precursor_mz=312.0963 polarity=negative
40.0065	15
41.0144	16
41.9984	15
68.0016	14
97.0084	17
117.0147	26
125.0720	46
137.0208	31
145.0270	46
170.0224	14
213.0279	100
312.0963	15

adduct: [M-H]-
candidate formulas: C14H14F3N3O2 (-0.8 ppm), C11H18ClF6N (+1.2 ppm), C12H19N5OS2 (+1.5 ppm), C9H20FN5O2S2 (-2.1 ppm), C17H16FN3S (-4.2 ppm); 26 CHNOPSFCl formulas within 5 ppm
formula: C14H14F3N3O2
diagnostic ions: 41.9984 = cyanate
rdbe: 8
smiles: CCCCC(=O)Nc1nnc(-c2ccc(C(F)(F)F)cc2)o1
instrument: Orbitrap ID-X, MSn scans merged into one pseudo-MS2
collision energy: merged NCE 20/30/40/45/60
